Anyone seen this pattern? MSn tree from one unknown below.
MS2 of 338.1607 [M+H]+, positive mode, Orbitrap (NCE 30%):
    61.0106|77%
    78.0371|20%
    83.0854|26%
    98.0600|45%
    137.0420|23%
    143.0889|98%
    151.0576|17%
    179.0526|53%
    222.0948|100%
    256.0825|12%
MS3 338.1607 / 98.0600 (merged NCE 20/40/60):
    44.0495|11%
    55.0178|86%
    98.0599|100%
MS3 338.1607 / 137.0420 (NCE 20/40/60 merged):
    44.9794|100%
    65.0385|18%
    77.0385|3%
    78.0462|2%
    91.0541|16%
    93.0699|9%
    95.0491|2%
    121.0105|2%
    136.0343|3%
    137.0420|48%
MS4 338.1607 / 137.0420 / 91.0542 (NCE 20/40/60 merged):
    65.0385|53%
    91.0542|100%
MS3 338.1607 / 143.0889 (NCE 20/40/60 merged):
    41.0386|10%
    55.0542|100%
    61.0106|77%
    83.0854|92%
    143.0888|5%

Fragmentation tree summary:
C18H28NOS2+, minus C13H20S2 gives C5H8NO+
C18H28NOS2+, minus C10H19NOS gives C8H9S+, minus CH2S gives C7H7+
C18H28NOS2+, minus C10H13NOS gives C8H15S+
FORMULA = C18H27NOS2
SMILES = Cc1ccc(SCCC(=O)NCCSC2CCCCC2)cc1
